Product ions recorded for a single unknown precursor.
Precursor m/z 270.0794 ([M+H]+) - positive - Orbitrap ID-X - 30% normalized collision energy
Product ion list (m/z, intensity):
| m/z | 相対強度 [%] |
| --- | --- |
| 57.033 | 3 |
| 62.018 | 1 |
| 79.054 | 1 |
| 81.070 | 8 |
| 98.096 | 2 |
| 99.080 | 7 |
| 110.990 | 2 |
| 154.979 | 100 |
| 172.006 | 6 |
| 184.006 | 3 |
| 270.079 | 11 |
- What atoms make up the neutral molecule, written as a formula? C12H15NO4S
- Assigned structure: O=C(O)c1ccc(C(=O)NCC2CCCOC2)s1
